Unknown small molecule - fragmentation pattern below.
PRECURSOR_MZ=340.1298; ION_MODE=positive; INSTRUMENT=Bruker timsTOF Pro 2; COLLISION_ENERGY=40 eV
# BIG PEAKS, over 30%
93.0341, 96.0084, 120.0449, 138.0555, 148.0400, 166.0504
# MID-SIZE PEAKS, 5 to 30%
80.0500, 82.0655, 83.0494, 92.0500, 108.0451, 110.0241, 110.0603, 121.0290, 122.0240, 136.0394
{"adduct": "[M+H]+", "formula": "C18H17N3O4", "smiles": "N#Cc1ccc(OC2CN(C(=O)c3ncoc3C3CCCO3)C2)cc1"}
